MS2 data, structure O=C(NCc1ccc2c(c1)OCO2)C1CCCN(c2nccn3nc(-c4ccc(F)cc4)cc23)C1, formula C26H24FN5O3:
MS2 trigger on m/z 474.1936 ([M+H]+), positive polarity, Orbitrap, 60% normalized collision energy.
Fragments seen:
53.038:3[C4H5+] 67.054:7[C5H7+] 79.054:3[C6H7+] 94.065:8[C6H8N+] 95.049:3[C6H7O+] 135.044:100[C8H7O2+] 230.072:9 267.104:2[C15H12FN4+] 295.135:5[C17H16FN4+] 323.130:8[C18H16FN4O+]
